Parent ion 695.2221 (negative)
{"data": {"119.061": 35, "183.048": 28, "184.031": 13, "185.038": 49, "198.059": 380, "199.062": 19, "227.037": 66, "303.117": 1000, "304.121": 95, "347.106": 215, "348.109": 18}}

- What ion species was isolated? [2M-H]-
- Monoisotopic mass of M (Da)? 348.1144
- Formula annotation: C17H20N2O4S
- SMILES: Cc1ccnc(CNS(=O)(=O)c2cc(C(=O)O)ccc2C(C)C)c1
- Which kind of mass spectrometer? Bruker timsTOF Pro 2
- Energy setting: 60 eV
- Collision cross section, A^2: 251.1
